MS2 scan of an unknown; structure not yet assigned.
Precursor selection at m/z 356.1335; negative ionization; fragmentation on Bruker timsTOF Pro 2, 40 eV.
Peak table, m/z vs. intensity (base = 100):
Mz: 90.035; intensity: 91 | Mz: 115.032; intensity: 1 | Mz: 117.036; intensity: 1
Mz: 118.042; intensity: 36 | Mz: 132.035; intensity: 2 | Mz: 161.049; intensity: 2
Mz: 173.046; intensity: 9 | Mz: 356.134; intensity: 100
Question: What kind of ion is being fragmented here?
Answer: [M-H]-
Question: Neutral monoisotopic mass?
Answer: 357.1401
Question: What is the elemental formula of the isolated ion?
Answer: C18H16F2N5O-
Question: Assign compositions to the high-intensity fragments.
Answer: 173.046 C8H5N4O-; 90.035 C6H4N-
Question: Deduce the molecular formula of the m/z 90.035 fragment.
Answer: C6H4N-
Question: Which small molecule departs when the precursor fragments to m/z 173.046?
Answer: C10H11F2N
Question: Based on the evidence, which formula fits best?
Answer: C18H17F2N5O
Question: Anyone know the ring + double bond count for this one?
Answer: 12
Question: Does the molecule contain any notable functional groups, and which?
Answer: amide, aniline nitrogen, benzene ring, pyrrolidine, aryl fluoride
Question: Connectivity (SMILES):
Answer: O=C(NCC1CCN(c2ccc(F)c(F)c2)C1)c1ccc2[nH]nnc2c1
Question: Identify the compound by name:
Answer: N-{[1-(3,4-difluorophenyl)pyrrolidin-3-yl]methyl}-1H-1,2,3-benzotriazole-5-carboxamide
